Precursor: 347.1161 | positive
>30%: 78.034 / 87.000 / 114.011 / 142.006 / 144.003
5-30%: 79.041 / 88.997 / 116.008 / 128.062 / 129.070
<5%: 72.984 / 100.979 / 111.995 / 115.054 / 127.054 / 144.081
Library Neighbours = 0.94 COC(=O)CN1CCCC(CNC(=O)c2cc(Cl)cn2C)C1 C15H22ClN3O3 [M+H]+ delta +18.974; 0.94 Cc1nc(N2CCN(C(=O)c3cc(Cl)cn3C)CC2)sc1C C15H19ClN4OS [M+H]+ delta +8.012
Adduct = [M+H]+
Formula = C18H19ClN2O3
Smiles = O=C(c1cc(Cl)cn1C)N1CC(C(=O)OC)C(c2ccccc2)C1
Instrument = Bruker timsTOF Pro 2
Collision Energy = 60 eV
Ccs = 176.4
